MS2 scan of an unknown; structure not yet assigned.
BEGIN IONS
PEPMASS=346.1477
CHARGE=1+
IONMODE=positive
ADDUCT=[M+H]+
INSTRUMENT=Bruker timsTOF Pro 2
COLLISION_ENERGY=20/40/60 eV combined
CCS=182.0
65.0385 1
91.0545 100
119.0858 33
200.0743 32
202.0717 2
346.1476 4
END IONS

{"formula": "C19H23NO3S", "smiles": "CCC(C(=O)NCCS(=O)(=O)Cc1ccccc1)c1ccccc1"}
